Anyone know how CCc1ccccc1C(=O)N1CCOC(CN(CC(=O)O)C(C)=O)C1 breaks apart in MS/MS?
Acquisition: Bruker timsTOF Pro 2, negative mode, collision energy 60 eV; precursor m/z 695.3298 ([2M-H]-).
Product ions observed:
72.046 : 22 C3H6NO- / 149.060 : 26 / 192.103 : 17 C11H14NO2- / 305.152 : 100 C16H21N2O4- / 347.162 : 16 C18H23N2O5-
CCS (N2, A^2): 256.4
